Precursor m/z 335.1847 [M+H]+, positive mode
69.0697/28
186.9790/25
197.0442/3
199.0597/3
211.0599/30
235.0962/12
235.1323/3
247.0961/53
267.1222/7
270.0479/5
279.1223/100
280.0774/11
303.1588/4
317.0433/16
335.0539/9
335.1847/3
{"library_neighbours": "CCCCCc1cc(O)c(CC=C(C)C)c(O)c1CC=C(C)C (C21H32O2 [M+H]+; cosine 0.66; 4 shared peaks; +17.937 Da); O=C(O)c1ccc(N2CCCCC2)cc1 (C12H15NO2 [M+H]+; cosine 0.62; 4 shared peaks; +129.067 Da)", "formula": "C19H26O5", "fragments": "279.1223 C15H19O5+; 247.0961 C14H15O4+; 211.0599 C10H11O5+", "smiles": "O(C)C(=O)c1c2c(c(OC)c3c1CCC(C)(C)O3)OC(C)(C)CC2", "instrument": "Orbitrap ID-X", "collision_energy": "30% (normalized)"}
